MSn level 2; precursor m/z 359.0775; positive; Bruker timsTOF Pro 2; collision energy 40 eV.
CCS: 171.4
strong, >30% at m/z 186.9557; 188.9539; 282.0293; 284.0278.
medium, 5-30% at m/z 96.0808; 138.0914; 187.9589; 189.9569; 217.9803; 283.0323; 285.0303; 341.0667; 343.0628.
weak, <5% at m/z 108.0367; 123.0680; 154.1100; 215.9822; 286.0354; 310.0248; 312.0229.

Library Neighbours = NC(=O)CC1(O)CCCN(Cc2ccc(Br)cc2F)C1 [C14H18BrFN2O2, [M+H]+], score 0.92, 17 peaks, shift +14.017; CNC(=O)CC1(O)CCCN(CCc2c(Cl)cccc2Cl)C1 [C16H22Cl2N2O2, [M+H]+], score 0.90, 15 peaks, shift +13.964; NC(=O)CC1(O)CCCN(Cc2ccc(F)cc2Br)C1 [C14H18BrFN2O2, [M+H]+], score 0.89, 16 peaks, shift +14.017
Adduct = [M+H]+
Formula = C15H20BrFN2O2
Precursor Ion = C15H21BrFN2O2+
Fragments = 341.0667 C15H19BrFN2O+, 282.0293 C13H14BrFN+, 186.9557 C7H5BrF+, 138.0914 C8H12NO+, 96.0808 C6H10N+
Neutral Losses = H2O (water) to 341.0667
Smiles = CNC(=O)CC1(O)CCCN(Cc2cccc(F)c2Br)C1
